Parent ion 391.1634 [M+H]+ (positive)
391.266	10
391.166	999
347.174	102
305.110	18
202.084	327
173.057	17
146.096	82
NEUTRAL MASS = 390.1555
FORMULA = C21H21F3N2O2
FRAGMENTS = 347.174 C20H22F3N2+, 202.084 C10H11F3N+, 146.096 C10H12N+
SMILES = c1cc(CCN2CCC3(CC2)OC(=O)Nc2ccccc23)ccc1C(F)(F)F
INSTRUMENT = Orbitrap ID-X
COLLISION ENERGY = 20% (normalized)
